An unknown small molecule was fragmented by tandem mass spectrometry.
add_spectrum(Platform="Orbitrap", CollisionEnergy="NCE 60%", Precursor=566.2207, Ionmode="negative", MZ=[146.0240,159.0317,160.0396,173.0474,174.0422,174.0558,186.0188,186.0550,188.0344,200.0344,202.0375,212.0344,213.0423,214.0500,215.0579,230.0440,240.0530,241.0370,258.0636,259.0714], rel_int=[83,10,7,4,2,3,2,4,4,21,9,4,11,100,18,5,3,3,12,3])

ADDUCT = [M-H]-
FORMULA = C32H30FN5O4
SMILES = N#Cc1ccc(N2CCN(Cc3ccc(COc4cccc5c4CN(C4CCC(=O)NC4=O)C5=O)cc3)CC2)c(F)c1
NAME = Mezigdomide
